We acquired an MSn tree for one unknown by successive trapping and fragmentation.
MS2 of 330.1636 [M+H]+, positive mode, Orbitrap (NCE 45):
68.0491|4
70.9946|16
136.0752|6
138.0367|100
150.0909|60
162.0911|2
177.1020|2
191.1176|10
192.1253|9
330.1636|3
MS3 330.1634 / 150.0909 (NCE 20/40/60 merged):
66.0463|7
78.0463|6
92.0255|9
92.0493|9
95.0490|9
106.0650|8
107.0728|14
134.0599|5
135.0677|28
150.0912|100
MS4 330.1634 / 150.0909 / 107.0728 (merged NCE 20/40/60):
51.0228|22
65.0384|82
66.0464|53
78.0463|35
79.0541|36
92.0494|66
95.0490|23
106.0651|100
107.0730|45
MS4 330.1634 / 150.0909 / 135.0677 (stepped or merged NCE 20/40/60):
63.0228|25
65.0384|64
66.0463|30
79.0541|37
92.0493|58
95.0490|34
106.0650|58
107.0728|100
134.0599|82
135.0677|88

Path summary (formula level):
C18H24N3OS+, minus C9H12N2S gives C9H12NO+, minus C2H3O gives C7H9N+
C18H24N3OS+, minus C9H12N2S gives C9H12NO+, minus CH3 gives C8H9NO+
{"formula": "C18H23N3OS", "smiles": "COc1cccc(N2CCN(Cc3csc(C4CC4)n3)CC2)c1"}
